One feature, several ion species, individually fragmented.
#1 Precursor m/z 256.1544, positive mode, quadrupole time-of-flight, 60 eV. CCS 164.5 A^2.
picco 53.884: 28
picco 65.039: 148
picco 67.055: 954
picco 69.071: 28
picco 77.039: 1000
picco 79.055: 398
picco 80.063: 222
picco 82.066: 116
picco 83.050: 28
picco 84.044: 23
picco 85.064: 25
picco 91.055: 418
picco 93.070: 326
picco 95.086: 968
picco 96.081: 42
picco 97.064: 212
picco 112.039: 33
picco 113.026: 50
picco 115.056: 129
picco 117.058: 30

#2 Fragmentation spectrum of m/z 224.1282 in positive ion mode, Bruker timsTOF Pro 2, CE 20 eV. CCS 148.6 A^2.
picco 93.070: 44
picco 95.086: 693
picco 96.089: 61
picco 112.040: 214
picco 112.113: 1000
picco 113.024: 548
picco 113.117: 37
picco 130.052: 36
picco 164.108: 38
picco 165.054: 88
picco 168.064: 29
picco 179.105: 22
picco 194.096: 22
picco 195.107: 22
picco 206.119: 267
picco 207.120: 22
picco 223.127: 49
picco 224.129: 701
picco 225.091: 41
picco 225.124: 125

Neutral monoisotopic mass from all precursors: 255.1471 from 256.1544 as [M+H]+; 255.1471 from 224.1282 as [M+H-CH3OH]+.
1. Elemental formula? C13H21NO4
2. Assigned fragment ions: from the [M+H-CH3OH]+ precursor, 206.119 C12H16NO2+; 113.024 C5H5O3+; 112.113 C7H14N+; 112.040 C5H6NO2+; 95.086 C7H11+
3. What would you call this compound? 2-[(3-methoxy-2,2,3-trimethylcyclobutyl)carbamoyl]cyclopropane-1-carboxylic acid
4. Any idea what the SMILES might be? C1(C)(C)C(NC(=O)C2CC2C(=O)O)CC1(C)OC
